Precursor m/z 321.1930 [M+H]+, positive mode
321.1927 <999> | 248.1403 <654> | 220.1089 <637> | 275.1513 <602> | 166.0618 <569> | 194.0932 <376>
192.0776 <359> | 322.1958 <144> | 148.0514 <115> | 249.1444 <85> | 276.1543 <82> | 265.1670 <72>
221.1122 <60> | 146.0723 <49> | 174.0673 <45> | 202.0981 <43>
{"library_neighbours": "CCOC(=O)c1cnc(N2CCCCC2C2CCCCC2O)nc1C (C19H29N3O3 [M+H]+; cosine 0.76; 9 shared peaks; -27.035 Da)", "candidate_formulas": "C9H24N10OS (+0.6 ppm), C14H29N2O4P (-2.4 ppm), C16H24N4O3 (+2.8 ppm), C9H21FN10O2 (+7.6 ppm); 19 CHNOPSFCl formulas within 10 ppm", "formula": "C16H24N4O3", "fragments": "275.1513 C14H19N4O2+; 248.1403 C13H18N3O2+; 220.1089 C11H14N3O2+", "neutral_losses": "C2H6O (ethanol) to 275.1513", "smiles": "CCOC(=O)c1cnc(N2CCC(NC(=O)CC)CC2)nc1C", "name": "ethyl 4-methyl-2-(4-propanamidopiperidin-1-yl)pyrimidine-5-carboxylate", "instrument": "Bruker timsTOF Pro 2", "collision_energy": "20/40/60 eV combined", "ccs": "178.8"}
